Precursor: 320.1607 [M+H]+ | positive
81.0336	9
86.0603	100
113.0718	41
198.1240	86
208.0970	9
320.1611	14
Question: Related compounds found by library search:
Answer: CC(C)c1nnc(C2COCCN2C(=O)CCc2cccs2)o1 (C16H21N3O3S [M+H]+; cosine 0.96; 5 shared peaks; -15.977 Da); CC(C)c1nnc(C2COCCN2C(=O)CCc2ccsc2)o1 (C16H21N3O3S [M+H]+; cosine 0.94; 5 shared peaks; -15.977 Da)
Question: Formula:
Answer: C16H21N3O4
Question: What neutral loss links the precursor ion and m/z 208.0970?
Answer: C5H8N2O
Question: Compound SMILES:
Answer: CC(C)c1nnc(C2COCCN2C(=O)CCc2ccco2)o1
Question: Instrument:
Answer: Bruker timsTOF Pro 2
Question: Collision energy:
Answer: 20 eV
Question: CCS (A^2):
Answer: 169.1
